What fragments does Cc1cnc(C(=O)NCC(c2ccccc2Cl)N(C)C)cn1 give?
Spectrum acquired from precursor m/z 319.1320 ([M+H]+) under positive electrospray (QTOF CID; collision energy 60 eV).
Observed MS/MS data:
[66.0339 = 247, 93.0449 = 999, 101.0389 = 87, 102.0461 = 73, 137.0158 = 43]
